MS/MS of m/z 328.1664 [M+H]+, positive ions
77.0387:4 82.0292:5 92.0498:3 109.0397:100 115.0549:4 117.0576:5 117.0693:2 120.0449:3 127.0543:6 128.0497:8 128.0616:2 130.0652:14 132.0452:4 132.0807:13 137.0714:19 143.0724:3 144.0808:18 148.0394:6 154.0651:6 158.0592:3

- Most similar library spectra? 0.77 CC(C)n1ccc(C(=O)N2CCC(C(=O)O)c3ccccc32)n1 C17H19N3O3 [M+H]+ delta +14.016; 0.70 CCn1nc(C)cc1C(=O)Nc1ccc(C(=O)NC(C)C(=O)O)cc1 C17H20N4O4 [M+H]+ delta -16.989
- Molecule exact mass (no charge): 327.1583
- Possible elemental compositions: C9H23FN7O3P (+2.2 ppm), C18H21N3O3 (+2.5 ppm), C16H23F2N3S (+3.2 ppm), C12H22N7O2P (+5.7 ppm), C15H25N3O3S (-7.8 ppm); 36 CHNOPSFCl formulas within 10 ppm
- Which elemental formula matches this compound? C18H21N3O3
- Contained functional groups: carboxylic acid, amide, benzene ring, pyrazole
- Write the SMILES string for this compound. CCn1ncc(C(=O)N2CCC(CC(=O)O)c3ccccc32)c1C
- Known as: 2-[1-(1-ethyl-5-methyl-1H-pyrazole-4-carbonyl)-1,2,3,4-tetrahydroquinolin-4-yl]acetic acid
- Instrument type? Bruker timsTOF Pro 2
- Which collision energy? 60 eV
- Collision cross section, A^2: 175.8
